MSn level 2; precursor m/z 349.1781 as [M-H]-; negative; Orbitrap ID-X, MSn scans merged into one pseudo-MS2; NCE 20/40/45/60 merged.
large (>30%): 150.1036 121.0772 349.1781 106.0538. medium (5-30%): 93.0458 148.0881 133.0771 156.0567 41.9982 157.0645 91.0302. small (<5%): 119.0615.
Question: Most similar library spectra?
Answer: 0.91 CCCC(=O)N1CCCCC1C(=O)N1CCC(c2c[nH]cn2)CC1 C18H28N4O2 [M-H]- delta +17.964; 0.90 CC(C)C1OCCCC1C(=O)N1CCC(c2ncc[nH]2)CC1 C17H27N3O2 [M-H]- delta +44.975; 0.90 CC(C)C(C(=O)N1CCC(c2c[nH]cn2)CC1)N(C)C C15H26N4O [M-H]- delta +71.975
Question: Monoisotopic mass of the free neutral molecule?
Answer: 350.1855
Question: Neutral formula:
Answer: C19H22N6O
Question: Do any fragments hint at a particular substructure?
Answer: 41.9982 = cyanate
Question: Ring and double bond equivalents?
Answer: 12
Question: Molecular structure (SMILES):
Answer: c1cc(Nc2ccc(C(=O)N3CCC(c4ncc[nH]4)CC3)cc2)nn1C
